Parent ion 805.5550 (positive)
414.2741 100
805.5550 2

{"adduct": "[2M+Na]+", "formula": "C22H37N3O3", "instrument": "Bruker timsTOF Pro 2", "collision_energy": "20/40/60 eV combined", "ccs": "296.4"}
